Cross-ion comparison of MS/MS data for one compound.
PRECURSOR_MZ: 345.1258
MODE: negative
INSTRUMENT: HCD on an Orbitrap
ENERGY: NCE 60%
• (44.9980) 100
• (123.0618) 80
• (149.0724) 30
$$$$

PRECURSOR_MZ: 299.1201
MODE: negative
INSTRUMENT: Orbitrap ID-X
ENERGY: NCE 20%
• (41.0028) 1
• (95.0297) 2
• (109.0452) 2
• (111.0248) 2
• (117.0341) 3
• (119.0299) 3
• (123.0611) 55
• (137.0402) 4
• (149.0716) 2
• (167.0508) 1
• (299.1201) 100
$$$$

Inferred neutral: 300.1276 from 345.1258 as [M+HCOO]-; 300.1274 from 299.1201 as [M-H]-
Predicted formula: C17H17FN2O2. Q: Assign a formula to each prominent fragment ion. from the [M-H]- precursor, 123.0611 C8H8F-. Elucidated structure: CC(C(=O)Nc1cnc2c(c1)COCC2)c1cccc(F)c1.
